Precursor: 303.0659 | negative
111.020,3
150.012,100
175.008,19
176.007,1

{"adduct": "[M-H]-", "formula": "C14H13ClN4O2", "smiles": "Cc1noc(C(C)NC(=O)c2[nH]c3ccccc3c2Cl)n1", "instrument": "Bruker timsTOF Pro 2", "collision_energy": "60 eV", "ccs": "174.5"}
